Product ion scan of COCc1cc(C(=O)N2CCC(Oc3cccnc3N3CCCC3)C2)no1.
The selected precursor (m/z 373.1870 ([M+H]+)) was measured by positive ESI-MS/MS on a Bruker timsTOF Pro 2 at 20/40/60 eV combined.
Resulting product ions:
strong: 165.1031 [C9H13N2O+]; 373.1892 [C19H25N4O4+] | medium: 123.0561 [C6H7N2O+]; 140.0351 [C6H6NO3+]; 163.0875 [C9H11N2O+] | weak: 82.0294 [C4H4NO+]; 111.0560 [C5H7N2O+]; 209.0930 [C10H13N2O3+]; 218.0933 [C11H12N3O2+]; 260.1406 [C14H18N3O2+]
Collision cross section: 178.2
